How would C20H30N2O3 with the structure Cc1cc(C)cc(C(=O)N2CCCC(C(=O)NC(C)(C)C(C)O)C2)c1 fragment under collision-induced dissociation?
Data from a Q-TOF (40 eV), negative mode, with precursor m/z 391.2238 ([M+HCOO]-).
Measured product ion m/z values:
# Major [above 30% of base peak]
184.134
# Moderate [5-30%]
148.076 168.103 196.133 345.220
# Minor [below 5%]
166.123 182.118 345.228
CCS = 196.8
